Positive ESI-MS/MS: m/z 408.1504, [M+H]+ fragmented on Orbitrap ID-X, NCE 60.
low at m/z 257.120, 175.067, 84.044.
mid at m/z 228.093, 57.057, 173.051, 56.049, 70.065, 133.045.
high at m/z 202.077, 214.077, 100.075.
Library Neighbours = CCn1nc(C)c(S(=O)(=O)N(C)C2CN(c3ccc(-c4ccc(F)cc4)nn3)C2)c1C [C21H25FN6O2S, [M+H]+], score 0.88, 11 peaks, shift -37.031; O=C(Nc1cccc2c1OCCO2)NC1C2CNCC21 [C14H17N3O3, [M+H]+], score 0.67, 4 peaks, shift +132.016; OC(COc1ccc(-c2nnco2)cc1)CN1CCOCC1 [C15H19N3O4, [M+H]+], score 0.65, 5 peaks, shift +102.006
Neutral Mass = 407.1427
Candidate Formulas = C14H25ClF3N3O5 (-0.9 ppm), C18H22FN5O3S (+0.9 ppm), C15H27Cl2N7S (+1.4 ppm), C17H24ClF2N3O4 (+1.9 ppm), C15H29ClF3N3S2 (-3.0 ppm); 72 CHNOPSFCl formulas within 5 ppm
Formula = C18H22FN5O3S
Fragments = 257.120 C14H14FN4+, 228.093 C13H11FN3+, 214.077 C12H9FN3+, 202.077 C11H9FN3+, 173.051 C10H6FN2+, 70.065 C4H8N+, 57.057 C3H7N+, 56.049 C3H6N+
Groups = sulfonamide, benzene ring, morpholine, aryl fluoride
Smiles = O=S(=O)(N1CCOCC1)N(C)C1CN(c2ccc(-c3ccc(F)cc3)nn2)C1
